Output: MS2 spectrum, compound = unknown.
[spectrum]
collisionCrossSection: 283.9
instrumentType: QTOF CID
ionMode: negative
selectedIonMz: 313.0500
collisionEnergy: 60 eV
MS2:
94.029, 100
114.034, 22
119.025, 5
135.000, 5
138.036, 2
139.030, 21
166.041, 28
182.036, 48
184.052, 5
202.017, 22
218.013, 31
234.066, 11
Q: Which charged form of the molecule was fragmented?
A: [M-H]-
Q: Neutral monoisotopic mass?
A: 314.0571
Q: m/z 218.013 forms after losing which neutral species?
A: C5H5NO
Q: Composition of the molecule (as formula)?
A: C15H11ClN4O2
Q: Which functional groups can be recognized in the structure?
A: amide; phenol; benzene ring; pyridine; pyrazole; aryl chloride
Q: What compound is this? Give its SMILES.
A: O=C(Nc1cc(-c2cccc(Cl)c2)n[nH]1)c1cc(O)ccn1
